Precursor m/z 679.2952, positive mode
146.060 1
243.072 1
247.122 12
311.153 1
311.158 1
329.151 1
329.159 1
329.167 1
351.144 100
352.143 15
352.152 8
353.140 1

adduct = [2M+Na]+
formula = C17H20N4O3
smiles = Cc1cccc(NC(=O)CN(C)C(=O)c2noc3c2CCCC3)n1
name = 2-[N-methyl-1-(4,5,6,7-tetrahydro-1,2-benzoxazol-3-yl)formamido]-N-(6-methylpyridin-2-yl)acetamide
instrument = Bruker timsTOF Pro 2
collision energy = 40 eV
ccs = 258.0
